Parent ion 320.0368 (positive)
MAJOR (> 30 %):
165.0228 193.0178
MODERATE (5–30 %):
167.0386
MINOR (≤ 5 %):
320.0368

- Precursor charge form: [M+H]+
- Determine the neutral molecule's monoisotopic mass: 319.0295
- Possible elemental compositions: C13H10ClN5OS (+0.2 ppm), C12H12Cl2FN3O2 (+1.5 ppm), C11H12ClFN3O3P (+2.0 ppm), C16H3F2N5O (-3.3 ppm); 37 CHNOPSFCl formulas within 5 ppm
- Write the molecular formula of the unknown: C13H10ClN5OS
- Major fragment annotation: 193.0178 C7H5N4OS+; 167.0386 C6H7N4S+; 165.0228 C6H5N4S+
- Structure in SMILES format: O=C(CSc1ncnc2nc[nH]c12)Nc1ccccc1Cl
- Which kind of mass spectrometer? Orbitrap ID-X
- Energy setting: NCE 30%
